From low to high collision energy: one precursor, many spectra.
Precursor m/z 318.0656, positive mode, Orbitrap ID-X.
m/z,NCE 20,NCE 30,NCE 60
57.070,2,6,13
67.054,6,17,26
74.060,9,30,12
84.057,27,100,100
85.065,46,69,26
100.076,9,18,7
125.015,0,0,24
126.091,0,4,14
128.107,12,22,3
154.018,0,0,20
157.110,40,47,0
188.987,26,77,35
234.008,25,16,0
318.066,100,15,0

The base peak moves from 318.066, C14H18Cl2NO3+, at the lowest energy to 84.057, C5H8O+, at the highest.
Precursor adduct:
[M+H]+
Major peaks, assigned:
234.008 C9H10Cl2NO2+, 188.987 C8H7Cl2O+, 157.110 C8H15NO2+, 128.107 C7H14NO+, 126.091 C7H12NO+, 125.015 C7H6Cl+, 100.076 C5H10NO+, 85.065 C5H9O+
Identify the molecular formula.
C14H17Cl2NO3
Identity:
2-(2,4-dichlorophenoxy)-N-(tetrahydro-2-furanylmethyl)propanamide
Proposed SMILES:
CC(Oc1ccc(Cl)cc1Cl)C(=O)NCC1CCCO1
